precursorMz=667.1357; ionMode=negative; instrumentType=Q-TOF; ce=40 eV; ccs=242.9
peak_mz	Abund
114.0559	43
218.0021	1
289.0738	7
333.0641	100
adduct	[2M-H]-
neutral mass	334.0720
formula	C16H15ClN2O4
precursor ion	C32H29Cl2N4O8-
fragments	333.0641 C16H14ClN2O4-, 114.0559 C5H8NO2-
smiles	O=C(O)C1CCN(C(=O)Cc2coc(-c3ccc(Cl)cc3)n2)C1
